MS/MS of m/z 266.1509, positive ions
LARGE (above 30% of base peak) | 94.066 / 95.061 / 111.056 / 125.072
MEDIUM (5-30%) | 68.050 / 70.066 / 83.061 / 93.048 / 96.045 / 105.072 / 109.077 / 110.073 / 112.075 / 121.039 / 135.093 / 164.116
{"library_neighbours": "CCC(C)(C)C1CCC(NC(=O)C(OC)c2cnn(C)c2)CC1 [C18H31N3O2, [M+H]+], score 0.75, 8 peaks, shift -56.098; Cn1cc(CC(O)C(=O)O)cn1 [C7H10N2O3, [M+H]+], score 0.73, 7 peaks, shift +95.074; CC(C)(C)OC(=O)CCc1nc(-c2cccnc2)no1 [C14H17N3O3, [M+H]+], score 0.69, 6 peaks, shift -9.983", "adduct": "[M+H]+", "formula": "C13H19N3O3", "fragments": "125.072 C6H9N2O+; 121.039 C6H5N2O+; 111.056 C5H7N2O+; 110.073 C5H8N3+; 95.061 C5H7N2+; 94.066 C6H8N+; 83.061 C4H7N2+; 70.066 C4H8N+", "rdbe": "6", "groups": "amide, alcohol, methoxy, piperidine, pyrazole", "name": "rac-1-[(1R,6R)-1-hydroxy-3-azabicyclo[4.1.0]heptan-3-yl]-2-methoxy-2-(1-methyl-1H-pyrazol-4-yl)ethan-1-one", "smiles": "COC(C(=O)N1CCC2CC2(O)C1)c1cnn(C)c1", "instrument": "Bruker timsTOF Pro 2", "collision_energy": "40 eV", "ccs": "163.3"}
